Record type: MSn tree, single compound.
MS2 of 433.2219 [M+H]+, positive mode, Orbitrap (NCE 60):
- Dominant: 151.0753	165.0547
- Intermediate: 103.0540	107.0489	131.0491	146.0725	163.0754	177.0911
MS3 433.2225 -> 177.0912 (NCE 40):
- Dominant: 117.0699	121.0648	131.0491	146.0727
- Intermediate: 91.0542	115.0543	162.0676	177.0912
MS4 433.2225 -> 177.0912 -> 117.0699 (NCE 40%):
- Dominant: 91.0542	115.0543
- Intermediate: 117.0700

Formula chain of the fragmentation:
C24H33O7+ -(C13H20O5)-> C11H13O2+ -(C2H4O2)-> C9H9+
formula	C24H32O7
class	Lignans, neolignans and related compounds / Dibenzylbutane lignans
np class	Shikimates and Phenylpropanoids > Lignans
smiles	COCC(Cc1ccc(OC)c(OC)c1)C(COC)Cc1cc(OC)c2c(c1)OCO2
name	Niranthin
